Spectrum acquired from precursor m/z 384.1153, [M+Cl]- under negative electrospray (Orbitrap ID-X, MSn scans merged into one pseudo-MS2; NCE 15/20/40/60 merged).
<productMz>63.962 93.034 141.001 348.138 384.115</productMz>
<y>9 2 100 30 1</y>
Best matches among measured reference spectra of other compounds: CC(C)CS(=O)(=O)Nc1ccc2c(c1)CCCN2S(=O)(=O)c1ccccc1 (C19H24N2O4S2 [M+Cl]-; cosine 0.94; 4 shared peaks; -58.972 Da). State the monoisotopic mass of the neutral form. 349.1460. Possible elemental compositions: C17H23N3O3S (-0.3 ppm), C13H27F3NO2PS (+1.9 ppm), C12H26F2NO6P (-2.0 ppm), C11H26Cl2FN5O2 (+3.3 ppm), C12H23F4N3O2S (+3.4 ppm); 31 CHNOPSFCl formulas within 5 ppm. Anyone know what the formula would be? C17H23N3O3S. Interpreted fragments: 348.138 C17H22N3O3S-; 141.001 C6H5O2S-; 63.962 O2S-. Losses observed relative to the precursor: ClH (hydrogen chloride) to 348.138. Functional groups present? amide; sulfone; benzene ring; pyrazole. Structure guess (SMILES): Cc1cc(NC(=O)CCCS(=O)(=O)c2ccccc2)n(C(C)C)n1.
